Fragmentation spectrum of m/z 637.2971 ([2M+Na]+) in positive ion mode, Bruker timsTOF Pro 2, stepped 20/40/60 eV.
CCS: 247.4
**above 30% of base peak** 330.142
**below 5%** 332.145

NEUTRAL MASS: 307.1532
FORMULA: C15H21N3O4
